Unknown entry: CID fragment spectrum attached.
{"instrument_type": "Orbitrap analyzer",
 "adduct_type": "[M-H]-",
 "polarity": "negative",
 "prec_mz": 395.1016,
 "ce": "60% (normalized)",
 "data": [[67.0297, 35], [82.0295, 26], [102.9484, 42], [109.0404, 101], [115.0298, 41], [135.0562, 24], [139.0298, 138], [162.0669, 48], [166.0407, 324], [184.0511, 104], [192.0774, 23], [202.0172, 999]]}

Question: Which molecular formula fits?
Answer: C19H17ClN6O2
Question: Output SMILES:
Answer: CC(=O)c1cc(C(=O)NC(C)Cn2ccc(-c3ccc(C#N)c(Cl)c3)n2)[nH]n1
